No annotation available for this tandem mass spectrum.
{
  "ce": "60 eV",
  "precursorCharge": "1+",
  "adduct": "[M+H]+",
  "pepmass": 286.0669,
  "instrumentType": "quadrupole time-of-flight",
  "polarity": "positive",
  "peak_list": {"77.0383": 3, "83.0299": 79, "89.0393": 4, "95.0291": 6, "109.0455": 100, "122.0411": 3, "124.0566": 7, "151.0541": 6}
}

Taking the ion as [M+H]+, the neutral mass is 286.0669 - 1.0073 = 285.0596 Da.
Taking C11H12FN3O3S from the 43 candidates at 10 ppm (+4.5 ppm error, RDBE 7).
Proposed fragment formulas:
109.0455 C7H6F+, loss of C4H7N3O3S; fluorobenzyl
95.0291 C6H4F+, loss of C5H9N3O3S
Fragment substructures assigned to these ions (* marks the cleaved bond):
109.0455 *c1cccc(F)c1C
95.0291 *c1cccc(F)c1*
ID: CCc1nc(NS(=O)(=O)c2cccc(F)c2C)no1  FORMULA: C11H12FN3O3S
